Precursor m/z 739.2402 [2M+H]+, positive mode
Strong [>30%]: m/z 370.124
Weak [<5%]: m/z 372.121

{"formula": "C16H20FN3O4S", "instrument": "Bruker timsTOF Pro 2", "collision_energy": "40 eV", "ccs": "266.4"}
